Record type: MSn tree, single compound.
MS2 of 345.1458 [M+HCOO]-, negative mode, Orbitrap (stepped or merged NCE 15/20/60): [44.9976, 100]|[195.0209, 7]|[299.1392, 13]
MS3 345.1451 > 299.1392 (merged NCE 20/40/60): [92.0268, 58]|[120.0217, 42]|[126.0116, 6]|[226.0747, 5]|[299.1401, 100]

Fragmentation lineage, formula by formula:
C18H21N2O5- -(CH2O2)-> C17H19N2O3-
{"formula": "C17H20N2O3", "smiles": "C(COc1ccc(C(=O)NCc2cccnc2)cc1)OCC", "name": "4-(2-ethoxyethoxy)-N-(pyridin-3-ylmethyl)benzamide"}
